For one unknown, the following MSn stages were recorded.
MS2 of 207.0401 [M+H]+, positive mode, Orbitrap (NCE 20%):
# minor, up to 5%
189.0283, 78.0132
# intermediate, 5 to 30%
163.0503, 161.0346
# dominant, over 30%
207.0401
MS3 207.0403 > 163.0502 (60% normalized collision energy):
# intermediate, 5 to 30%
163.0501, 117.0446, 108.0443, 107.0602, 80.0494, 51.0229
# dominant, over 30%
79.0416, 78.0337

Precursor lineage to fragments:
C9H7N2O4+ -(CO2)-> C8H7N2O2+
Formula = C9H6N2O4
Smiles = O=C(O)CN1C(=O)c2ccncc2C1=O
